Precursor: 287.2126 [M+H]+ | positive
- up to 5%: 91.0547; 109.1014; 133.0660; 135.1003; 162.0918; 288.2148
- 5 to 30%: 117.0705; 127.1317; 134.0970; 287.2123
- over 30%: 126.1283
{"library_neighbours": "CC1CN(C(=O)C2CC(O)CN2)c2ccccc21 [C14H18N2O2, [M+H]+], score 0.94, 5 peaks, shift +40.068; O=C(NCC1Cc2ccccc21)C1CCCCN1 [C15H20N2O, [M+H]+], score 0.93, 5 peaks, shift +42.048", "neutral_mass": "286.2045", "formula": "C18H26N2O", "smiles": "NC(CC1CCCCC1)C(=O)NC1CC1c1ccccc1", "instrument": "Bruker timsTOF Pro 2", "collision_energy": "20 eV", "ccs": "185.4"}
